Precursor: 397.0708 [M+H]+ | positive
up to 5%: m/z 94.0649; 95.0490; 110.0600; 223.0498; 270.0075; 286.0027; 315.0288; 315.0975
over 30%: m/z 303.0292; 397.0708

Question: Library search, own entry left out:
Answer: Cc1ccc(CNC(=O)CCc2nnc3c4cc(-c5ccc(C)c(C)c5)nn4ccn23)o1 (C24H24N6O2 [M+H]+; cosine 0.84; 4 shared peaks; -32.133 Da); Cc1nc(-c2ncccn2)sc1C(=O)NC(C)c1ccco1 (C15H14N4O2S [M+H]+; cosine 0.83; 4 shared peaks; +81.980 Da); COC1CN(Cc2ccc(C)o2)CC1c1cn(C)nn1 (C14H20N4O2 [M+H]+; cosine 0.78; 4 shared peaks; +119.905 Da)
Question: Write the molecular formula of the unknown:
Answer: C17H20N2O3S3
Question: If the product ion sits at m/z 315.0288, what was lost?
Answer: C5H6O
Question: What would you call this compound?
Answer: 4-(4-tert-butyl-1,3-thiazol-2-yl)-N-[(5-methylfuran-2-yl)methyl]thiophene-2-sulfonamide
Question: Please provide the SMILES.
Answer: Cc1ccc(CNS(=O)(=O)c2cc(-c3nc(C(C)(C)C)cs3)cs2)o1
Question: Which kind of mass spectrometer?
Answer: Orbitrap ID-X
Question: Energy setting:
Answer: NCE 20%
